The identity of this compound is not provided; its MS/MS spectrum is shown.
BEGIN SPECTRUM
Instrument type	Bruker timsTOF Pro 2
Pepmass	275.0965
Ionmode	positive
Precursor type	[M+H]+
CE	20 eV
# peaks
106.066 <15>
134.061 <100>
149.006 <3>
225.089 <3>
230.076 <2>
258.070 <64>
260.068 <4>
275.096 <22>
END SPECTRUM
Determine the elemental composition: C13H14N4OS. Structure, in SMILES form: NC(=O)c1ccc(CSc2nnc(C3CC3)[nH]2)cc1.
